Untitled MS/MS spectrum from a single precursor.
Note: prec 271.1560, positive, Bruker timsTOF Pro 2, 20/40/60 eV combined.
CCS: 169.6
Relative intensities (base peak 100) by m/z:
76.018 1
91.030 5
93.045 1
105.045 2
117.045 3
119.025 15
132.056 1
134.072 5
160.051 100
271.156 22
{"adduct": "[M+H]+", "neutral_mass": "270.1481", "formula": "C15H18N4O", "smiles": "CC1CC1C1CC1NC(=O)Nc1ccc2nccn2c1"}
